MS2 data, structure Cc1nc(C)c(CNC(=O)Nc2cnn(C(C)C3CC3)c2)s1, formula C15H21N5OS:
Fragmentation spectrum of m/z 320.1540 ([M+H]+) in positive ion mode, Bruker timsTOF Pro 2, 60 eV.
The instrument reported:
mz,intensity,formula
127.0455,100,C6H9NS+
169.0436,61,C7H9N2OS+
126.0377,47,C6H8NS+
114.0376,19,C5H8NS+
85.0114,12,
73.0115,5,
86.0188,4,
70.9959,3,
100.0219,2,C4H6NS+
86.0065,2,
